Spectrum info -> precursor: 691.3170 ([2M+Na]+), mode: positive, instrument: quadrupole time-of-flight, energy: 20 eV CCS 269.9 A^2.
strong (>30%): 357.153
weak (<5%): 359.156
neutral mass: 334.1641
formula: C16H22N4O4
fragments: 357.153 C16H22N4NaO4+
